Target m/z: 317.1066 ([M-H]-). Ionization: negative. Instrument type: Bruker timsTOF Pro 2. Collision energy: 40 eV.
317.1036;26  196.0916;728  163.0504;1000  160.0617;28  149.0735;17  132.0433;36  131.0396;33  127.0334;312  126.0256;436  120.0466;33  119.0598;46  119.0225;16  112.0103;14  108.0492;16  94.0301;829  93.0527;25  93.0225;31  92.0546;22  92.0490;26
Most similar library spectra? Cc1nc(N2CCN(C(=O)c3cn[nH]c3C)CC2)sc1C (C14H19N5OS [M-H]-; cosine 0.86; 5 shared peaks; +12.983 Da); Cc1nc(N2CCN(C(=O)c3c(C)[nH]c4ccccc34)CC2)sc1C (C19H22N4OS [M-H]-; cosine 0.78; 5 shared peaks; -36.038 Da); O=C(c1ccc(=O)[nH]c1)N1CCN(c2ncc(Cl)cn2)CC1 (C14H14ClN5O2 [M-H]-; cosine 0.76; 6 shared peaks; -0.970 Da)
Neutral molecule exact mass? 318.1150
What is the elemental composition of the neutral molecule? C15H18N4O2S
Precursor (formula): C15H17N4O2S-
Which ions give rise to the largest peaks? 196.0916 C9H14N3S-; 163.0504 C8H7N2O2-; 94.0301 C5H4NO-
Enter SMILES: Cc1nc(N2CCN(C(=O)c3cccnc3O)CC2)sc1C
Best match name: 3-[4-(4,5-dimethyl-1,3-thiazol-2-yl)piperazine-1-carbonyl]pyridin-2-ol
